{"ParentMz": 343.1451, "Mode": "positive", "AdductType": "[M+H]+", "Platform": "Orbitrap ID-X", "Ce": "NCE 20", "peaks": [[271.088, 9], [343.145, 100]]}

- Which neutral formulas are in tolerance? C19H19FN2O3 (-0.4 ppm), C7H19F5N8S (+1.4 ppm), C12H19FN8OS (-2.4 ppm), C14H28ClO5P (+4.5 ppm), C19H22ClF3 (+4.7 ppm); 33 CHNOPSFCl formulas within 5 ppm
- Top-ranked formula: C19H19FN2O3
- Which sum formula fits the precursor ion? C19H20FN2O3+
- Top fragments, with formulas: 271.088 C15H12FN2O2+
- Structure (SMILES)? CC(C)(O)COc1ccc2c(Oc3ccc(N)cc3F)ccnc2c1
